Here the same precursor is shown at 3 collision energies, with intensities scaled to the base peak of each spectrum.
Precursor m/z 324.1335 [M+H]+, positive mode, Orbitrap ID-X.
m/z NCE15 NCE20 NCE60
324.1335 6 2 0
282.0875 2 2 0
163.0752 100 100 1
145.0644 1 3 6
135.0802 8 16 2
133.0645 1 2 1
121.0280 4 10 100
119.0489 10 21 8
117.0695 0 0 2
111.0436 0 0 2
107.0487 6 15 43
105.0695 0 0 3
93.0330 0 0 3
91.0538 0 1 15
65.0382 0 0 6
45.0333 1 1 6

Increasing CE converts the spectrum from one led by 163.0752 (C10H11O2+) to one led by 121.0280 (C7H5O2+).
formula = C18H17N3O3
smiles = CCCOc1ccccc1C(=O)Nc1nonc1-c1ccccc1
